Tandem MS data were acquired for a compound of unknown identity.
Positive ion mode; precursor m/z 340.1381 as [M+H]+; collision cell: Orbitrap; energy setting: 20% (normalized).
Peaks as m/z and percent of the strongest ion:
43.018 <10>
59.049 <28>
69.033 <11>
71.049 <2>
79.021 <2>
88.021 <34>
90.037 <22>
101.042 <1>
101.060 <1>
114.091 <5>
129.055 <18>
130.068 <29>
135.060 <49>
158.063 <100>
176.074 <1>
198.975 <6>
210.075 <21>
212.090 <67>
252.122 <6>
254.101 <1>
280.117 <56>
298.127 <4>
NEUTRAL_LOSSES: C2H4O2 (acetic acid) to 280.117. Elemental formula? C17H22FNO3S. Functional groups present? ester; amide; thioether; benzene ring; aryl fluoride. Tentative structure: c1cccc(C2CCN(C(=O)C(C)(C)OC(C)=O)CCS2)c1F.
